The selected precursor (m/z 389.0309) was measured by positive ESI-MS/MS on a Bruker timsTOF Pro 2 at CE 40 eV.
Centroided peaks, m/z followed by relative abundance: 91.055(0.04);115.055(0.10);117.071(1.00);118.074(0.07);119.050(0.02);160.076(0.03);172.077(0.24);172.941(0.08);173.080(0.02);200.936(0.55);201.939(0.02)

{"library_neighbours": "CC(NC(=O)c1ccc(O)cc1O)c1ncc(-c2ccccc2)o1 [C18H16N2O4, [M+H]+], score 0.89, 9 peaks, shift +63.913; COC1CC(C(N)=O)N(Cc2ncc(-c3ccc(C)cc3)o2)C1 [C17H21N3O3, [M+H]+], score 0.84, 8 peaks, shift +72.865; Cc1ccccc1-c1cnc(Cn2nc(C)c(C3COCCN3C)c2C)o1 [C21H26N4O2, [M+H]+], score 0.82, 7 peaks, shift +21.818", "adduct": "[M+H]+", "formula": "C18H14BrFN2O2", "fragments": "200.936 C7H3BrFO+, 172.941 C6H3BrF+", "smiles": "Cc1ccc(-c2cnc(CNC(=O)c3cc(F)ccc3Br)o2)cc1"}
